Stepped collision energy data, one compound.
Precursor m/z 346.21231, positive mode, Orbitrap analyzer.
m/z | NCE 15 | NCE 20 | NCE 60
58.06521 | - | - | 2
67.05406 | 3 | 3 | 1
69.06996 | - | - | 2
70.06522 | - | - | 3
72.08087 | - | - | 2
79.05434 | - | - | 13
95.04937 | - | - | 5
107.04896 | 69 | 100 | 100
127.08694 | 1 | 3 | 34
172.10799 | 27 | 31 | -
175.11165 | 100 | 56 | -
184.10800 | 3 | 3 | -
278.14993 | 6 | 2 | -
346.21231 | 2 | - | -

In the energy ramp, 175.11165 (C12H15O+) starts as the base peak and 107.04896 (C7H7O+) ends as it.
Which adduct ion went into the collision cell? [M+H]+
Write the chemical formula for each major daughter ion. 175.11165 C12H15O+, 172.10799 C7H14N3O2+, 127.08694 C6H11N2O+, 107.04896 C7H7O+, 79.05434 C6H7+
Molecular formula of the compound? C19H27N3O3
Report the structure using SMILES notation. CC1CN(C(=O)NCc2ccccc2OC2CCCC2)CC(=O)N1C
